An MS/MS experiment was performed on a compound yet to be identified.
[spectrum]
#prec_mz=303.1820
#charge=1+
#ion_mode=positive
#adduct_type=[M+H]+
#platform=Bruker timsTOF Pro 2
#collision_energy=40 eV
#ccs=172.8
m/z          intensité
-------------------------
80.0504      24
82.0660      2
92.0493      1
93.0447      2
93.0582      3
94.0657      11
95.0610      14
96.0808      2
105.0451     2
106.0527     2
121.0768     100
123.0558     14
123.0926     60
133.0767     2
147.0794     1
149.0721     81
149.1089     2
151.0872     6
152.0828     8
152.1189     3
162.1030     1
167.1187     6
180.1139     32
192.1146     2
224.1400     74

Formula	C16H22N4O2
Smiles	CC1Cc2c(nn(C)c2C(=O)N(C)Cc2ccc[nH]2)C(C)O1
